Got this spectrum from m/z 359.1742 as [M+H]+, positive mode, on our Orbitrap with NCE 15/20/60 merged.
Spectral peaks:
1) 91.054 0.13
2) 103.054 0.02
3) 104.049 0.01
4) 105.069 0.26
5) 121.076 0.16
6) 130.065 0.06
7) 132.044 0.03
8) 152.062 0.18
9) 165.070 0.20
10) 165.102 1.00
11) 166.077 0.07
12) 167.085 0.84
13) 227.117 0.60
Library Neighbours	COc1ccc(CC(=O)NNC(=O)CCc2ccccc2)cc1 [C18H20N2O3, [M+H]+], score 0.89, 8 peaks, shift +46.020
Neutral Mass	358.1681
Candidate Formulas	C16H27N2O5P (+3.3 ppm), C23H22N2O2 (-3.4 ppm), C17H27ClF4O (-4.8 ppm); 32 CHNOPSFCl formulas within 5 ppm
Formula	C23H22N2O2
Fragments	227.117 C14H15N2O+; 167.085 C13H11+; 166.077 C13H10+; 165.102 C9H13N2O+; 165.070 C13H9+; 121.076 C7H9N2+; 105.069 C8H9+; 91.054 C7H7+
Rdbe	14
Class	Diphenylmethanes
Smiles	O=C(CCc1ccccc1)NNC(=O)C(c1ccccc1)c1ccccc1
